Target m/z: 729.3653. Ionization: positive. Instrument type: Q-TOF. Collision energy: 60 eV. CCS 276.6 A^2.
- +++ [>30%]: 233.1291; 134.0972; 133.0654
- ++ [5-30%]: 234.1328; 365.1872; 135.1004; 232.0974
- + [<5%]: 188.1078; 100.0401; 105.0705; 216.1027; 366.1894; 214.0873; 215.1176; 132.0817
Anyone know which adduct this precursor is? [2M+H]+
Molecular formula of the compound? C22H24N2O3
Calculated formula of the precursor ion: C44H49N4O6+
SMILES: Cc1cccc(N2CC(C(=O)NC3c4ccccc4CC3O)CC2=O)c1C
